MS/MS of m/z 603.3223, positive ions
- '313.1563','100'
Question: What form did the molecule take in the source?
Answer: [2M+Na]+
Question: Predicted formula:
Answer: C13H26N2O3S
Question: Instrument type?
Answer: Bruker timsTOF Pro 2
Question: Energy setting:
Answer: 20 eV
Question: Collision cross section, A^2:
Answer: 243.6
